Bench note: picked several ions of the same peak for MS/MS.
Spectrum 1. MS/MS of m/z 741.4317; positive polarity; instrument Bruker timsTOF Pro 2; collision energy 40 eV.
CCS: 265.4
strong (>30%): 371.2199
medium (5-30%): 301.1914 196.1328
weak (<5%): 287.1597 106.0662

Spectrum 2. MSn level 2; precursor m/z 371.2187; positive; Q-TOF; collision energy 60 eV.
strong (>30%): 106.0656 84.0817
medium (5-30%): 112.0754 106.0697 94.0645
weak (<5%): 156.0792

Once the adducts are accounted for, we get 370.2122 from 741.4317 as [2M+H]+, 370.2114 from 371.2187 as [M+H]+.
Q: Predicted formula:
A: C19H26N6O2
Q: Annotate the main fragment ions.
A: from the [2M+H]+ precursor, 371.2199 C19H27N6O2+, 301.1914 C18H25N2O2+, 287.1597 C14H19N6O+, 196.1328 C11H18NO2+, 106.0662 C7H8N+
Q: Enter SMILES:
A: CC(C)(C)C(=O)N1CCC(C(=O)Nc2ccc(Cc3nnn[nH]3)cc2)CC1
